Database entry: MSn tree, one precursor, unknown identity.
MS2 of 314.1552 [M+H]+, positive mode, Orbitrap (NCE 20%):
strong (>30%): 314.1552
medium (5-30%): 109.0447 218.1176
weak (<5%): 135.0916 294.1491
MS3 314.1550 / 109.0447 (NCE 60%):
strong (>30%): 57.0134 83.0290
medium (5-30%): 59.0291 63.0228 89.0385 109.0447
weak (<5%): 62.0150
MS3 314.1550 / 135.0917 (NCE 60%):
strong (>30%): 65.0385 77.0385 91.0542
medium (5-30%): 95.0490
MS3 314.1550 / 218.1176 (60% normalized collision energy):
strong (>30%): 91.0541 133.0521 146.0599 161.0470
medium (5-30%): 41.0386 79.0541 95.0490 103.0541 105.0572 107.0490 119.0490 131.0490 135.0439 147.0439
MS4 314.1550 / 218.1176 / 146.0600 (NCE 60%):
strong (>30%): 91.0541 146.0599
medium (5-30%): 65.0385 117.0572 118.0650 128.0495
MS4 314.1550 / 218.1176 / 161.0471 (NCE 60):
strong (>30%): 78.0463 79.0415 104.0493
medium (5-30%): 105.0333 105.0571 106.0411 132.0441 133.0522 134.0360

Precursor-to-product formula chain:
C19H21FNO2+, minus C12H15NO2 gives C7H6F+
C19H21FNO2+, minus C6H5F gives C13H16NO2+, minus C4H8O gives C9H8NO+
C19H21FNO2+, minus C6H5F gives C13H16NO2+, minus C4H9 gives C9H7NO2+
1. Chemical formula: C19H20FNO2
2. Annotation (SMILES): CCCOc1cccc2c1CCN(Cc1ccc(F)cc1)C2=O
